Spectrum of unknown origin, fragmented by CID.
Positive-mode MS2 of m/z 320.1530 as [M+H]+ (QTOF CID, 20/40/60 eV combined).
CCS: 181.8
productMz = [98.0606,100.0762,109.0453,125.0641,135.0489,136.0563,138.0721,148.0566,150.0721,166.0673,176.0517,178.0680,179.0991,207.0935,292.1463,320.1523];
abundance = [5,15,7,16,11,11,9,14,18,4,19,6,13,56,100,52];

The [M+H]+ assignment implies a neutral mass of 320.1530 - 1.0073 = 319.1457 Da.
Taking C15H18FN5O2 from the 33 candidates at 10 ppm (+4.0 ppm error, RDBE 9).
Diagnostic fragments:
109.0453 C7H6F+, loss of C8H13N5O2; fluorobenzyl
100.0762 C5H10NO+, loss of C10H9FN4O
98.0606 C5H8NO+, loss of C10H11FN4O
Proposed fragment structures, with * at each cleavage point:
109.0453 *c1ccc(F)cc1C
100.0762 *CC1CNCCO1
98.0606 *CC1CNCCO1
Identification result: 1-(4-fluoro-2-methylphenyl)-N-[(morpholin-2-yl)methyl]-1H-1,2,3-triazole-4-carboxamide (C15H18FN5O2) with SMILES Cc1cc(F)ccc1-n1cc(C(=O)NCC2CNCCO2)nn1.
